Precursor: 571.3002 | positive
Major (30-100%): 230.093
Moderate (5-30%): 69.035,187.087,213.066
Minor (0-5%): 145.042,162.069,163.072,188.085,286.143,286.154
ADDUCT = [2M+H]+
FORMULA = C16H19N3O2
FRAGMENTS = 230.093 C12H12N3O2+; 213.066 C12H9N2O2+; 187.087 C11H11N2O+
RDBE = 9
SMILES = CC(C)(C)NC(=O)c1cccc(-c2noc(C3CC3)n2)c1
INSTRUMENT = Bruker timsTOF Pro 2
COLLISION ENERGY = 60 eV
CCS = 233.8
